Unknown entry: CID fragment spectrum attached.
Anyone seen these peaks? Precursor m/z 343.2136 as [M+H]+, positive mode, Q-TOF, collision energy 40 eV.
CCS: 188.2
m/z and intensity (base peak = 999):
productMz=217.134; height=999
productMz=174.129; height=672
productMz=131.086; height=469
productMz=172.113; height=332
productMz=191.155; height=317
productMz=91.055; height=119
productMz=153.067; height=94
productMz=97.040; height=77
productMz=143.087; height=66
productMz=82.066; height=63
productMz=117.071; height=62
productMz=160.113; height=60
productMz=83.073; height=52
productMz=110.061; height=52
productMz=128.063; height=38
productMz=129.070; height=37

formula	C19H26N4O2
smiles	CCc1onc(C)c1NC(=O)NCC1CN(C)CC1c1ccccc1
